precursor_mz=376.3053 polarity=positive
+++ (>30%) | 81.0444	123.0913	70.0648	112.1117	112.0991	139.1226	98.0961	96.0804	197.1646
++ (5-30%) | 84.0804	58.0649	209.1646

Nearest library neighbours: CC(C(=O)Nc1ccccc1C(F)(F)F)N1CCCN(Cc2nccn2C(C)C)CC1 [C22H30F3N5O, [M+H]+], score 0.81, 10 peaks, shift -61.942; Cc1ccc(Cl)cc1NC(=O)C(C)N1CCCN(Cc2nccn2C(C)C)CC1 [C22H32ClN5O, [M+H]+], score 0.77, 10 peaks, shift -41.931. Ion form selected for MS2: [M+H]+. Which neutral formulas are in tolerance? C21H42FNOS (+2.4 ppm), C21H45NS2 (-3.5 ppm), C21H37N5O (-4.8 ppm); 4 CHNOPSFCl formulas within 5 ppm. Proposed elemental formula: C21H37N5O. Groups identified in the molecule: amide, tertiary amine, imidazole. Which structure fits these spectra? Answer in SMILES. CC(C(=O)N1CCCCCC1)N1CCCN(Cc2nccn2C(C)C)CC1. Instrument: Orbitrap ID-X. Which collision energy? NCE 60%.
